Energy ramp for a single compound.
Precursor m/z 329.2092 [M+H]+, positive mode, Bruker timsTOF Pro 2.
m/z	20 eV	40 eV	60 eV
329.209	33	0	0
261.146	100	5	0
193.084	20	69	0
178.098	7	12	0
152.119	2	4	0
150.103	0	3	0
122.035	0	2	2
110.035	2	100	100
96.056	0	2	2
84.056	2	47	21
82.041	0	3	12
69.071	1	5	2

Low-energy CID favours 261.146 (C12H17N6O+), whereas high-energy CID favours 110.035 (C4H4N3O+).
{"fragments": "261.146 C12H17N6O+; 193.084 C7H9N6O+; 178.098 C9H12N3O+; 110.035 C4H4N3O+; 84.056 C3H6N3+; 82.041 C3H4N3+", "formula": "C17H24N6O", "smiles": "CC(C1CC1)n1cc(NC(=O)Nc2cnn(C3CCCC3)c2)cn1"}
